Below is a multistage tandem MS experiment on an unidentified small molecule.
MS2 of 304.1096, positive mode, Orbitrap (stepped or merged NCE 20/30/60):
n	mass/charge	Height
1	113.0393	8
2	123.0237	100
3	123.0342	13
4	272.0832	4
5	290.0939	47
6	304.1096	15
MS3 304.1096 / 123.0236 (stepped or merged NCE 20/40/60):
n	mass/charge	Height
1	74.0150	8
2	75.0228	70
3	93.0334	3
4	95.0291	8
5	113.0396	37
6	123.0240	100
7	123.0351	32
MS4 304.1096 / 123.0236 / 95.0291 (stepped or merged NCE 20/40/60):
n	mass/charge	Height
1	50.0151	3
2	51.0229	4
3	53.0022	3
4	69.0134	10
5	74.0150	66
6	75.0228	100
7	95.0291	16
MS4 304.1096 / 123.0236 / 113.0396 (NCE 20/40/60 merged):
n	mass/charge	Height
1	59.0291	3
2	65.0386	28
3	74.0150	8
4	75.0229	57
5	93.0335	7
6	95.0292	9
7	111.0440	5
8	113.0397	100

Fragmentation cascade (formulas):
C15H15FN3O3+, minus C8H11N3O2 gives C7H4FO+, minus CO gives C6H4F+
1. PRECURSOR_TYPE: [M+H]+
2. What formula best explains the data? C15H14FN3O3
3. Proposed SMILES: COC(=O)c1n[nH]c2c1CN(C(=O)c1ccccc1F)CC2
